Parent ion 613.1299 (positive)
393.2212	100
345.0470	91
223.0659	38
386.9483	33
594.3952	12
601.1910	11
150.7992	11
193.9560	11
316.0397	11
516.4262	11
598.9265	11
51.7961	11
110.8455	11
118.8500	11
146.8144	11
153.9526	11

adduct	[2M+Na]+
neutral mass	295.0701
formula	C14H17NO2S2
groups	sulfone, benzene ring, thiazole
smiles	CCCCc1nc(-c2ccc(S(C)(=O)=O)cc2)cs1
instrument	Bruker timsTOF Pro 2
collision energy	stepped 20/40/60 eV
ccs	292.3
